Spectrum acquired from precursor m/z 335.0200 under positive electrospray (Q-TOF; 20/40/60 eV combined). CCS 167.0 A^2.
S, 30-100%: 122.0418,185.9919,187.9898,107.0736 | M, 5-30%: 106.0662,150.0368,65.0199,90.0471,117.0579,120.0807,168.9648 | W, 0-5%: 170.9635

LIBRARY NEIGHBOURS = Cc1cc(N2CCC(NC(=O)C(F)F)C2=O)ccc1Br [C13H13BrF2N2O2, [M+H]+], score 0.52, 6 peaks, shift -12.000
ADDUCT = [M+H]+
FORMULA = C12H13BrF2N2O2
FRAGMENTS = 150.0368 C5H6F2NO2+, 122.0418 C4H6F2NO+, 120.0807 C8H10N+, 106.0662 C4H9FNO+, 65.0199 C2H3F2+
GROUPS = amide; benzene ring; aryl bromide
SMILES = Cc1cc(Br)ccc1NC(=O)CNC(=O)C(C)(F)F
